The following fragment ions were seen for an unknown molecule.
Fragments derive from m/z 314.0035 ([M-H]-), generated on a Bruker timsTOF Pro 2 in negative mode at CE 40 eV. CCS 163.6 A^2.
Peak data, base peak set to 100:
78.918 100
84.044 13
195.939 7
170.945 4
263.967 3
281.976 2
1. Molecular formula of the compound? C12H14BrNO4
2. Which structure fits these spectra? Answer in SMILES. COc1cc(Br)ccc1C(=O)NCCCC(=O)O
